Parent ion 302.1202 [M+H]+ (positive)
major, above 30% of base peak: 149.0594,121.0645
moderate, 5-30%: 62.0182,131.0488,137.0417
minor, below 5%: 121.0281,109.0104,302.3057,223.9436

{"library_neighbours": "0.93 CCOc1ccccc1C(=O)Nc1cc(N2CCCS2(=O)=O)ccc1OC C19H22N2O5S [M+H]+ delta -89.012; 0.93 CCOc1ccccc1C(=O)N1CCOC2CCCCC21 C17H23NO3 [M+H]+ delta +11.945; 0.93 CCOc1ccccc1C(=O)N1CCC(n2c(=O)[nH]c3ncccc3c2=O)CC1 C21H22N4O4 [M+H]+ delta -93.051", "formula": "C17H19NO2S", "fragments": "149.0594 C9H9O2+; 137.0417 C8H9S+; 131.0488 C9H7O+; 121.0645 C8H9O+; 121.0281 C7H5O2+; 109.0104 C6H5S+", "rdbe": "9", "smiles": "CCOc1ccccc1C(=O)NCC1(c2cccs2)CC1", "instrument": "Orbitrap ID-X", "collision_energy": "30% (normalized)"}
